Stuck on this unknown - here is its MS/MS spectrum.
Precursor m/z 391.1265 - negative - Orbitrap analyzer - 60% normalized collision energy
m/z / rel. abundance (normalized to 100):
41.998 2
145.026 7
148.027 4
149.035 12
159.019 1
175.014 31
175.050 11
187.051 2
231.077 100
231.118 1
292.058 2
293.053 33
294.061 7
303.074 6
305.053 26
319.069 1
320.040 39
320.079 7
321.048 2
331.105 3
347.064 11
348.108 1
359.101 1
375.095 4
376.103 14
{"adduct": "[M-H]-", "neutral_mass": "392.1348", "neutral_losses": "CH3 (a methyl radical) to 376.103", "formula": "C20H19F3N2O3", "rdbe": "11", "groups": "amide, lactam, methoxy, benzene ring, trifluoromethyl", "smiles": "COc1ccc(NC(=O)c2cccc(C(F)(F)F)c2)cc1N1CCCCC1=O", "name": "N-[4-methoxy-3-(2-oxopiperidin-1-yl)phenyl]-3-(trifluoromethyl)benzamide"}
